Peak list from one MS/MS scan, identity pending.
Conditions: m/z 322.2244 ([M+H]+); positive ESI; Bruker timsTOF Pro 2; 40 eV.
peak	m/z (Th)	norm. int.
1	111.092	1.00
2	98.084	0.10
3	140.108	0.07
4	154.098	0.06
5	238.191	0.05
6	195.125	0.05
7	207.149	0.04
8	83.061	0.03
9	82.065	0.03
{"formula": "C16H27N5O2", "smiles": "Cc1noc(C2CN(CC3CCCCN(C)C3=O)CCN2C)n1"}
